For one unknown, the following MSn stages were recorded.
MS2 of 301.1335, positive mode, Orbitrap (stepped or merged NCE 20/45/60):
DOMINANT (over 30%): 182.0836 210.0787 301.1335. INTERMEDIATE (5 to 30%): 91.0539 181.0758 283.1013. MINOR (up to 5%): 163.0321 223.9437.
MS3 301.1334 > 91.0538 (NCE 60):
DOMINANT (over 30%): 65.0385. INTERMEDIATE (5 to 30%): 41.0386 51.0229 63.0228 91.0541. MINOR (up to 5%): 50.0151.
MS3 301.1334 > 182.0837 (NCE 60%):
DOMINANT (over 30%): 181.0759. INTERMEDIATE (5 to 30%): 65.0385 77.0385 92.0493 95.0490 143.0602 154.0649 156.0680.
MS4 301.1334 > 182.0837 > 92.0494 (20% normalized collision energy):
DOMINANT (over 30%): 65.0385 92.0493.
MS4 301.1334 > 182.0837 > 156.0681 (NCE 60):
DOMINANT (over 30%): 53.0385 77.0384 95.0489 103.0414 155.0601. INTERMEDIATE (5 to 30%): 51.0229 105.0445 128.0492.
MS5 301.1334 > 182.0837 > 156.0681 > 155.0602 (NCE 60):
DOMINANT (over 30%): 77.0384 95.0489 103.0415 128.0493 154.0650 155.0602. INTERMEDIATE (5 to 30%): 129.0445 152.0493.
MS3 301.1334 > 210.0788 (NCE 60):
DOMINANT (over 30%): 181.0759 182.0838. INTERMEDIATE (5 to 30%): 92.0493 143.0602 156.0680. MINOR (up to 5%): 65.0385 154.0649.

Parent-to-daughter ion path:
C20H17N2O+ -(C13H10N2O)-> C7H7+
C20H17N2O+ -(C8H7O)-> C12H10N2+ -(C2H2)-> C10H8N2+ -(H)-> C10H7N2+
C20H17N2O+ -(C7H7)-> C13H10N2O+
- Which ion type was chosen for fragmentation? [M+H]+
- Neutral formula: C20H16N2O
- Structure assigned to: 2-[4-(benzyloxy)phenyl]-1H-benzimidazole
- Annotated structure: c1ccc(COc2ccc(-c3nc4ccccc4[nH]3)cc2)cc1
